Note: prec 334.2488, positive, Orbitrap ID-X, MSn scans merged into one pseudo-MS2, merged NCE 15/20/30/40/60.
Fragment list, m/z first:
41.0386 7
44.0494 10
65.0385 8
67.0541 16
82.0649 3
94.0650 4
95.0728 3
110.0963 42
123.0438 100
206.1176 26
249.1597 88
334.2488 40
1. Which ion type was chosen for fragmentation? [M+H]+
2. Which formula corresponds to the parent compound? C19H31N3O2
3. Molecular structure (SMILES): Cc1cc(C)oc1C(=O)NCC1(N2CCCCC2)CCN(C)CC1
